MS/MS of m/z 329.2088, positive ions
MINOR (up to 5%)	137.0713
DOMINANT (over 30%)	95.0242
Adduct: [M+H]+
Formula: C17H24N6O
Fragments: 137.0713 C7H9N2O+, 95.0242 C4H3N2O+
Groups: amide; piperidine; pyrazole
Smiles: CN(c1cccnn1)C1CCN(C(=O)c2cnn(C(C)C)c2)CC1
Instrument: Bruker timsTOF Pro 2
Collision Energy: 60 eV
Ccs: 183.6
